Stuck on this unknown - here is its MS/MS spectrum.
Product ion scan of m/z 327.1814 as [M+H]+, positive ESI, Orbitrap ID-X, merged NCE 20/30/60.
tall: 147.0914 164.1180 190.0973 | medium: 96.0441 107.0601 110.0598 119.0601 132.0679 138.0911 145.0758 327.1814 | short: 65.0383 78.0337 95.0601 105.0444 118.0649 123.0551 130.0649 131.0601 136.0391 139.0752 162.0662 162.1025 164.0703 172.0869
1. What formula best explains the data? C18H22N4O2
2. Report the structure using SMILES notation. CCOc1cccc(NC(=O)NC2CCN(c3ccccn3)C2)c1
